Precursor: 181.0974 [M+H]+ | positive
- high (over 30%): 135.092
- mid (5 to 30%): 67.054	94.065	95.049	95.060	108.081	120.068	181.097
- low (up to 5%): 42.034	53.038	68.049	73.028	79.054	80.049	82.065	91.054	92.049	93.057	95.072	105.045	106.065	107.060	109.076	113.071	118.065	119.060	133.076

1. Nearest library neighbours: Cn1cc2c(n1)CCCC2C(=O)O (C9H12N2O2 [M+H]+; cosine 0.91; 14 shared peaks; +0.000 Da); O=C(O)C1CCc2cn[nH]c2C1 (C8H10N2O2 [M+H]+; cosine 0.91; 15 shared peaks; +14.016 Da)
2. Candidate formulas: C9H12N2O2 (+1.4 ppm), C6H13FN2O3 (-5.0 ppm)
3. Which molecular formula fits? C9H12N2O2
4. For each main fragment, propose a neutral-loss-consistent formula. 135.092 C8H11N2+, 120.068 C7H8N2+, 118.065 C8H8N+, 108.081 C7H10N+, 95.060 C5H7N2+, 94.065 C6H8N+, 93.057 C6H7N+, 67.054 C5H7+
5. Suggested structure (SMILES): Cn1ncc2c1CC(C(=O)O)CC2
6. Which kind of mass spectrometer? Orbitrap ID-X
7. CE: NCE 45
